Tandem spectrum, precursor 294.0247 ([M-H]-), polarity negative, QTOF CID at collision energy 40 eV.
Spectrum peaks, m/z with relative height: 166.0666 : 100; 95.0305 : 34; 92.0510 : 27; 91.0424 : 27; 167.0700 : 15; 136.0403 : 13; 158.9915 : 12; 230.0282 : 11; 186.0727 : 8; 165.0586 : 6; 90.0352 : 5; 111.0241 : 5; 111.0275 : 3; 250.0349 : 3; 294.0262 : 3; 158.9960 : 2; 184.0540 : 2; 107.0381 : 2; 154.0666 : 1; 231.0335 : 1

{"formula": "C13H10FNO4S", "smiles": "O=C(O)c1cccc(NS(=O)(=O)c2ccccc2F)c1", "name": "3-(2-fluorobenzenesulfonamido)benzoic acid"}
